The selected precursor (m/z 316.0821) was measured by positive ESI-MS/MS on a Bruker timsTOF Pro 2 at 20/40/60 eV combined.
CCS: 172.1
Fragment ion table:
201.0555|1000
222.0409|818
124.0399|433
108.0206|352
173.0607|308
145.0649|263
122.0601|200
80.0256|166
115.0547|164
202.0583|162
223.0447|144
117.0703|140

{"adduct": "[M+H-NH3]+", "neutral_mass": "332.1008", "precursor_ion": "C16H14NO6+", "fragments": "222.0409 C10H8NO5+; 201.0555 C12H9O3+; 124.0399 C6H6NO2+", "formula": "C16H16N2O6", "rdbe": "10", "groups": "carboxylic acid, amide, benzene ring, furan", "smiles": "NC(=O)CC(NC(=O)c1ccc(COc2ccccc2)o1)C(=O)O"}
